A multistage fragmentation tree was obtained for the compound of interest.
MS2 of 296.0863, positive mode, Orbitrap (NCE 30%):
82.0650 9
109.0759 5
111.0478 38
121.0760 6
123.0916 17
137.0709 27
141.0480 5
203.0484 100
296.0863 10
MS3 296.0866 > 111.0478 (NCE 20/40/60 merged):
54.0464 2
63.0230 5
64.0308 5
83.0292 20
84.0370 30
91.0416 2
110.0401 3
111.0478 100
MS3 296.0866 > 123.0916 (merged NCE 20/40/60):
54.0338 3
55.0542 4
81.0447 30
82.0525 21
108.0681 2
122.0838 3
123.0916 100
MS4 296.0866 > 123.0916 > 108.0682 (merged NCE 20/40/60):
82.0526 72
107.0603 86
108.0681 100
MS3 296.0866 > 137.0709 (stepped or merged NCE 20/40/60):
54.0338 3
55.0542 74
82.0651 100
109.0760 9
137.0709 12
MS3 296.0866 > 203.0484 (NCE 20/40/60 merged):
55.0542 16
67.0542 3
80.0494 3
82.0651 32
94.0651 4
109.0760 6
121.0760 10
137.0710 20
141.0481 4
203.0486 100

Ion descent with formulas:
C13H15FN3O2S+ -(C6H4FNO2S)-> C7H11N2+ -(CH3)-> C6H8N2+
Q: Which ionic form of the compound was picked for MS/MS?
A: [M+H]+
Q: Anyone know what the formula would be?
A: C13H14FN3O2S
Q: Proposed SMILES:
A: O=S(=O)(Nc1ccc(F)cc1)c1cn2c(n1)CCCC2
